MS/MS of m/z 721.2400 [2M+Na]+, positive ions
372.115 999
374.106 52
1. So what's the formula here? C20H19N3OS
2. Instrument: Bruker timsTOF Pro 2
3. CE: 40 eV
4. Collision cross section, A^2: 275.6
